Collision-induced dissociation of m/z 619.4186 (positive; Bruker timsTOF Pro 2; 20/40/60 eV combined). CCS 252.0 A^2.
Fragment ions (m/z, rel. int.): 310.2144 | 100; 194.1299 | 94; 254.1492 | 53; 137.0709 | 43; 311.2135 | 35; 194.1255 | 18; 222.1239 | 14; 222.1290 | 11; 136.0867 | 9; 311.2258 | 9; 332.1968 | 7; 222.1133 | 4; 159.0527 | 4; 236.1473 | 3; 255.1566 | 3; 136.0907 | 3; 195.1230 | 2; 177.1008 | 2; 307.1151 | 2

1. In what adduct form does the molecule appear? [2M+H]+
2. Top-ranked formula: C16H27N3O3
3. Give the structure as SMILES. COC(=O)C(C)(C)NC(=O)c1cc(C(C)C)n(C(C)(C)C)n1
